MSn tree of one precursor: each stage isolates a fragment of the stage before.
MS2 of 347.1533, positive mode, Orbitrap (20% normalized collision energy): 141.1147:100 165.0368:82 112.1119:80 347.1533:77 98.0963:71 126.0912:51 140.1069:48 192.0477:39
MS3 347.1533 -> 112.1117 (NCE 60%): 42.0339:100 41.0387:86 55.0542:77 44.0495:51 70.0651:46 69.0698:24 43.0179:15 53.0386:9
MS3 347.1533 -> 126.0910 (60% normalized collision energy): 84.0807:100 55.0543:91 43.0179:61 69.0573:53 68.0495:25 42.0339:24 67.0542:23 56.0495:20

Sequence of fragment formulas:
C17H23N4O2S+ -(C10H9N3O2S)-> C7H14N+
C17H23N4O2S+ -(C10H11N3OS)-> C7H12NO+
Selected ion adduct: [M+H]+. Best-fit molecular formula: C17H22N4O2S. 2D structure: CC1CCN(C(=O)Cn2nnc3sc4c(c3c2=O)CCCC4)CC1.
